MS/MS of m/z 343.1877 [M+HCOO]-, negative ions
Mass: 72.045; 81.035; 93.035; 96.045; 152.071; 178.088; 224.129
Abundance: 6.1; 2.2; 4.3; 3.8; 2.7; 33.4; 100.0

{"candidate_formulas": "C15H26N2O4 (+0.8 ppm), C10H27ClN6O2 (+3.7 ppm), C16H27FN2S (+5.4 ppm), C14H29F2O2P (+7.3 ppm), C15H27ClN4 (-9.8 ppm); 17 CHNOPSFCl formulas within 10 ppm", "formula": "C15H26N2O4", "smiles": "CCOC1CC(C(=O)N2CCCC(O)(CC(=O)NC)C2)C1", "instrument": "Bruker timsTOF Pro 2", "collision_energy": "40 eV", "ccs": "184.5"}
